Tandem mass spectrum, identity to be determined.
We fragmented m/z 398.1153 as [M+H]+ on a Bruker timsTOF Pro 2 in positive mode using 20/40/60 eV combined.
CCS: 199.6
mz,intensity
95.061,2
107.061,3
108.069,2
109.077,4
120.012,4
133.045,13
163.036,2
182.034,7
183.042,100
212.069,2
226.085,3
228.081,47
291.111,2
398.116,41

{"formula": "C18H18F3N3O2S", "smiles": "Cn1cc(C2CS(=O)(=O)CCN2CC#Cc2ccc(C(F)(F)F)cc2)cn1"}
